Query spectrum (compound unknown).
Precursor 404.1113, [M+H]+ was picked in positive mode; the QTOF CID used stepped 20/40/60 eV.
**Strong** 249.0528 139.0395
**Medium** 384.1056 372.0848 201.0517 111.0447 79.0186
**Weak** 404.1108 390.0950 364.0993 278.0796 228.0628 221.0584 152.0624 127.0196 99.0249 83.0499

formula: C21H16F3NO4
smiles: COC(=O)c1ccc(CNC(=O)c2ccccc2-c2ccc(C(F)(F)F)cc2)o1
name: methyl 5-({[4'-(trifluoromethyl)-[1,1'-biphenyl]-2-yl]formamido}methyl)furan-2-carboxylate
